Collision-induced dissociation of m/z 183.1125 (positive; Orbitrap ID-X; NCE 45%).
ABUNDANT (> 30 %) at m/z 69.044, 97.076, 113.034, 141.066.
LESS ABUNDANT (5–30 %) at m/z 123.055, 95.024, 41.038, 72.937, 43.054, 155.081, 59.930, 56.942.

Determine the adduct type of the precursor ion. [M+H]+. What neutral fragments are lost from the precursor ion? C2H4 (ethylene) to 155.081. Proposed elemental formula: C9H14N2O2. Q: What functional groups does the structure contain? carboxylic acid, pyrazole. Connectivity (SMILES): Cc1nn(C(C)(C)C)cc1C(=O)O.
